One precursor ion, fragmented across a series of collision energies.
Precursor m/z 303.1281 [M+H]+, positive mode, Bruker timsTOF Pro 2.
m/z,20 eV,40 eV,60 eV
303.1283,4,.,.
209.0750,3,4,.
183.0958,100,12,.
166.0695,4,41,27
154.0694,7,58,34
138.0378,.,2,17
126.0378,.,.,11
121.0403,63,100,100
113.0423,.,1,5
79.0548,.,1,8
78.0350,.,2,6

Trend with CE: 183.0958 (C9H15N2S+) dominant early, 121.0403 (C6H5N2O+) dominant late.
{"formula": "C15H18N4OS", "smiles": "O=C(NCCc1nc2c(s1)CCCC2)Nc1cccnc1"}
